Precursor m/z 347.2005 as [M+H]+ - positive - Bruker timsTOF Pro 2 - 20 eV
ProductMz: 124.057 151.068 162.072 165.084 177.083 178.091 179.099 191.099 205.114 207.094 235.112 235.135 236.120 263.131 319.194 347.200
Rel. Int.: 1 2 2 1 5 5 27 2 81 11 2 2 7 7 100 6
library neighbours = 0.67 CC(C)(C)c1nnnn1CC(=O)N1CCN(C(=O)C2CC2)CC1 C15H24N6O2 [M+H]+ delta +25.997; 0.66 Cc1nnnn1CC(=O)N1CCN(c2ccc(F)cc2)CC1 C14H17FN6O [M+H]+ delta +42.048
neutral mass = 346.1917
formula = C17H23FN6O
precursor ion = C17H24FN6O+
fragments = 207.094 C11H12FN2O+; 205.114 C12H14FN2+; 179.099 C10H12FN2+; 178.091 C10H11FN2+; 177.083 C10H10FN2+
groups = amide, aniline nitrogen, benzene ring, piperazine, aryl fluoride
smiles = CC(C)(C)c1nnnn1CC(=O)N1CCN(c2ccccc2F)CC1
